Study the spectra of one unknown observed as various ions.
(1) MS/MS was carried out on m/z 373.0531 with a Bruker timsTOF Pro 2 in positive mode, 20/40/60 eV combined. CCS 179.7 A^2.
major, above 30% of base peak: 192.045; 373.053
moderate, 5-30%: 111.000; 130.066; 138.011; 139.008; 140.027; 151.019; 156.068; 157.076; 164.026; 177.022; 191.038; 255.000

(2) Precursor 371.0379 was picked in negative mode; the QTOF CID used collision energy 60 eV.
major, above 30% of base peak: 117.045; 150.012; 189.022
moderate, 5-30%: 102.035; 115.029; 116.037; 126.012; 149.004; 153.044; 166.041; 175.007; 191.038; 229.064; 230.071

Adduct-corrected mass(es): 372.0458 from 373.0531 as [M+H]+, 372.0452 from 371.0379 as [M-H]-.
formula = C17H13ClN4O2S
fragments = from the [M+H]+ precursor, 255.000 C10H8ClN2O2S+; 191.038 C10H8ClN2+; 177.022 C9H6ClN2+; 157.076 C10H9N2+; 111.000 C6H4Cl+
smiles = Cc1c(S(=O)(=O)Nc2ccccc2C#N)cnn1-c1ccccc1Cl
